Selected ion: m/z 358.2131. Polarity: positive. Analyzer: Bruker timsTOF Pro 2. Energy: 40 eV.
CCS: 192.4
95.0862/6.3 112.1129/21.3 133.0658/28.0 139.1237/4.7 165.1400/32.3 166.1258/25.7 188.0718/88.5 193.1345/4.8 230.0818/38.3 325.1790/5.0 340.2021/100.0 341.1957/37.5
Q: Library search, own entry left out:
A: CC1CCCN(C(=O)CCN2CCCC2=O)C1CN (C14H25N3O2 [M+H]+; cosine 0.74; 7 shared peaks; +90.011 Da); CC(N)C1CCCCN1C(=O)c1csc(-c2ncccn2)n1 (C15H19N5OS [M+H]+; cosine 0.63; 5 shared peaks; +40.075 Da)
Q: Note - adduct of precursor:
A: [M+H]+
Q: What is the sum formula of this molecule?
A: C20H27N3O3
Q: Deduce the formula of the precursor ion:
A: C20H28N3O3+
Q: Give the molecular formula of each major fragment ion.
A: 340.2021 C20H26N3O2+; 230.0818 C13H12NO3+; 188.0718 C11H10NO2+
Q: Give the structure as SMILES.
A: COc1ccc(-c2cnc(CCC(=O)N3CCCC(C)C3CN)o2)cc1
